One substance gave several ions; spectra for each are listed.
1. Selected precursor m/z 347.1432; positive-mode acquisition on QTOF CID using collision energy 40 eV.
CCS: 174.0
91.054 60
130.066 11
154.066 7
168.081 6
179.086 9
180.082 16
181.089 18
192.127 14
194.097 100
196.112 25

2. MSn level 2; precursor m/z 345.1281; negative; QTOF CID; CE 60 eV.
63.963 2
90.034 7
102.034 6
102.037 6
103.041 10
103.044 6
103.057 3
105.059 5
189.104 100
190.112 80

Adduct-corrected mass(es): 346.1359 from 347.1432 as [M+H]+; 346.1354 from 345.1281 as [M-H]-.
1. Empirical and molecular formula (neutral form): C18H22N2O3S
2. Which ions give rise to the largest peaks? from the [M+H]+ precursor, 192.127 C11H16N2O+; 130.066 C9H8N+; 91.054 C7H7+
3. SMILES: O=S(=O)(Cc1ccccc1)Nc1cccc(CN2CCOCC2)c1
